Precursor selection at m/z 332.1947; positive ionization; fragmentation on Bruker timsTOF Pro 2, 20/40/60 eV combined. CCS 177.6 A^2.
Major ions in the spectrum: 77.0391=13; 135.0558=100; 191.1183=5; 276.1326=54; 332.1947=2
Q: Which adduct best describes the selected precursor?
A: [M+H]+
Q: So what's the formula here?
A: C16H24F3N3O
Q: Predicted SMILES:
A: c1(C2CC2)cc(C(=O)N(CCC)CC(F)(F)F)nn1C(C)(C)C
